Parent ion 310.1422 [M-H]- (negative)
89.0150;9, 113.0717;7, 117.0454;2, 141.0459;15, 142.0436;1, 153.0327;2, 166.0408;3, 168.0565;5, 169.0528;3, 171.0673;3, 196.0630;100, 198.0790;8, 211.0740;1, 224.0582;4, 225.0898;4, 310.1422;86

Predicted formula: C15H17N7O. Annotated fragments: 225.0898 C11H9N6-; 198.0790 C10H8N5-; 196.0630 C10H6N5-; 113.0717 C5H9N2O-. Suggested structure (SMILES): CC(C)NC(=O)CNc1ccc2nnc(-c3ccccn3)n2n1. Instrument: Bruker timsTOF Pro 2. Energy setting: stepped 20/40/60 eV. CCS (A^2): 178.2.
